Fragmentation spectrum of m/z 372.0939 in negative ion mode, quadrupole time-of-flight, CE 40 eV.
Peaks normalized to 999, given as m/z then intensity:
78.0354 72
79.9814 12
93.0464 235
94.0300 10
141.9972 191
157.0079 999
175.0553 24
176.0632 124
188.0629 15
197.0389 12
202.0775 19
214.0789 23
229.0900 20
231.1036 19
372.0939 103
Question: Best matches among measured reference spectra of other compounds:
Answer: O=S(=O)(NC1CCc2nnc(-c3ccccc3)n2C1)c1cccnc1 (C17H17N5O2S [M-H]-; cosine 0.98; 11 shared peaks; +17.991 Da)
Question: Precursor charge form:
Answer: [M-H]-
Question: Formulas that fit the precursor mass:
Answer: C17H16FN5O2S (+0.8 ppm), C9H17F6N5O2S (+1.2 ppm), C12H23NO10S (-8.3 ppm); 118 CHNOPSFCl formulas within 10 ppm
Question: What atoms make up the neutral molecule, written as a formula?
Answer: C17H16FN5O2S
Question: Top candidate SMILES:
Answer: c1cc(-c2nnc3n2CC(NS(=O)(=O)c2cccnc2)CC3)ccc1F
